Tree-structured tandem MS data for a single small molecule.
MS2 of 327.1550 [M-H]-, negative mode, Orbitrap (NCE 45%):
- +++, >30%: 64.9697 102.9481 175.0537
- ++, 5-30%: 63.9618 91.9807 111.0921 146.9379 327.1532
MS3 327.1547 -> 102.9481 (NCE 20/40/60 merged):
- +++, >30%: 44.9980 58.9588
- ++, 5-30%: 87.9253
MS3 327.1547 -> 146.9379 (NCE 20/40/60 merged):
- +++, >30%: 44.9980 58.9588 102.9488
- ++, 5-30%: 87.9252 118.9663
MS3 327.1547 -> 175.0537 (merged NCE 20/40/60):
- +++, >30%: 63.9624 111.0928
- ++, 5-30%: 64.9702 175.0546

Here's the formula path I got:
C16H24FN2O2S- -(C10H13F)-> C6H11N2O2S-
formula	C16H25FN2O2S
smiles	c1cc(F)ccc1CS(=O)(=O)NCC1CCN(C(C)C)CC1
